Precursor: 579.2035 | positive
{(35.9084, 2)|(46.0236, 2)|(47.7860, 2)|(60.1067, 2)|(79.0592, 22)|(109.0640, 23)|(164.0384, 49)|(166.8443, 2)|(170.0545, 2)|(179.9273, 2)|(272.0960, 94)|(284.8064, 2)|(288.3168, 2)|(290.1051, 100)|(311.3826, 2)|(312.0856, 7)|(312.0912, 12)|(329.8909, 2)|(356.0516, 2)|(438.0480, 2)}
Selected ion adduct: [2M+H]+. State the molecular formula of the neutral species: C12H19NO5S. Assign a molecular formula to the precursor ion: C24H39N2O10S2+. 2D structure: O=C(O)C(CNC(=O)C1CCCS1(=O)=O)CC1CC1. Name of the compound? 2-(cyclopropylmethyl)-3-[(1,1-dioxo-1lambda6-thiolan-2-yl)formamido]propanoic acid. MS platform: Bruker timsTOF Pro 2. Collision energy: 20/40/60 eV combined. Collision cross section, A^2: 223.6.
